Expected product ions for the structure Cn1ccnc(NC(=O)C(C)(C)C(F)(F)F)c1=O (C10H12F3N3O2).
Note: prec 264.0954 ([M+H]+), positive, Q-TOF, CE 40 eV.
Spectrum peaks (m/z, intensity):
# M/Z, RA
71.030, 66
91.036, 999
109.040, 32
111.043, 65
Ion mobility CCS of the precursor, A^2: 151.2
